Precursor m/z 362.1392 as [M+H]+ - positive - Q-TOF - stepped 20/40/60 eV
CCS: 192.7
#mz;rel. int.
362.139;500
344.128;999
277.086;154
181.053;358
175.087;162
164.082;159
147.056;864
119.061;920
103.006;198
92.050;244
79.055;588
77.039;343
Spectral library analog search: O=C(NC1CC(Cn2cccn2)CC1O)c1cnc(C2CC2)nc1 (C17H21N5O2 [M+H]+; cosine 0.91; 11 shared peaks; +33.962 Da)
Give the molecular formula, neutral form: C17H20ClN5O2
Exercise: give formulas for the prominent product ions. 344.128 C17H19ClN5O+, 181.053 C9H10ClN2+, 147.056 C8H7N2O+, 119.061 C7H7N2+, 103.006 C3H4ClN2+, 92.050 C6H6N+, 79.055 C6H7+, 77.039 C6H5+
Rings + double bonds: 10
Canonical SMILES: O=C(NC1CC(Cn2cc(Cl)cn2)CC1O)c1cnc(C2CC2)nc1
